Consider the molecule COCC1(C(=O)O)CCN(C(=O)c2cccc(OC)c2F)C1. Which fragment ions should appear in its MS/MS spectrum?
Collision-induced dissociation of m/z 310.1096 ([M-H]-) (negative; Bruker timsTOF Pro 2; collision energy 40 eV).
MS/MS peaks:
75.0249=7
91.0192=7 = C6H3O-
95.0306=28 = C6H4F-
105.0353=37
125.0405=29 = C7H6FO-
132.0451=6 = C8H6NO-
146.0244=2 = C8H4NO2-
156.0456=4 = C10H6NO-
184.0402=2
184.0774=3 = C9H11FNO2-
198.0563=100 = C12H8NO2-
199.0641=54 = C12H9NO2-
